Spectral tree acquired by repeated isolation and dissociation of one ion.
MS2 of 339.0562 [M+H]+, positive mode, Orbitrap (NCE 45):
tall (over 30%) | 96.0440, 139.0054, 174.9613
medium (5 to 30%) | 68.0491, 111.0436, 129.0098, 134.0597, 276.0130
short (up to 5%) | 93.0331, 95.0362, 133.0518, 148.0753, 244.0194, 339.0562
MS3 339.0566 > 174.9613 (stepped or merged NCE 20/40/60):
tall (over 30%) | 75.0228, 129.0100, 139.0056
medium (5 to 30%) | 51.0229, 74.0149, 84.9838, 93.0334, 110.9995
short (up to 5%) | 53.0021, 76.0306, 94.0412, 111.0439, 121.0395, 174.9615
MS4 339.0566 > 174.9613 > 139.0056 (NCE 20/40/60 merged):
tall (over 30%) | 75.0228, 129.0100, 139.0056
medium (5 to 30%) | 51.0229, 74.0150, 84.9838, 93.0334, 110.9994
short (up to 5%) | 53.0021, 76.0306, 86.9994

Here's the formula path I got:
C15H16ClN2O3S+ -(C9H12N2O)-> C6H4ClO2S+
1. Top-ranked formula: C15H15ClN2O3S
2. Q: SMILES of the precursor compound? O=S(=O)(c1ccccc1Cl)N1CC(COc2cccnc2)C1
